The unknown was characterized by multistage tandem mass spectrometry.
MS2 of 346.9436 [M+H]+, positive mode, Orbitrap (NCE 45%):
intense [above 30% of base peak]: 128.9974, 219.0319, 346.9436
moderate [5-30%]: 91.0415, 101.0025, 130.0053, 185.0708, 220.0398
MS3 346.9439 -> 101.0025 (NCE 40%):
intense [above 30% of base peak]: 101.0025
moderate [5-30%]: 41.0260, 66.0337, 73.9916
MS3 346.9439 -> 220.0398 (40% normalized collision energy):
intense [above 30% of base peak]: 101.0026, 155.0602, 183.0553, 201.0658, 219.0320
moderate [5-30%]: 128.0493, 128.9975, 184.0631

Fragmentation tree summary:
C11H9ClIN2O+ -(I)-> C11H9ClN2O+
formula: C11H8ClIN2O
smiles: Cc1nc(I)ccc1Oc1ccnc(Cl)c1
